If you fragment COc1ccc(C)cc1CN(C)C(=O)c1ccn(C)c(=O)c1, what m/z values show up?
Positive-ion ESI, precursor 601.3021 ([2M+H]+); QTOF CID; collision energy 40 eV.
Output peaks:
301.155	100	C17H21N2O3+
179.083	5	C9H11N2O2+
135.081	53	C9H11O+
105.070	3	C8H9+
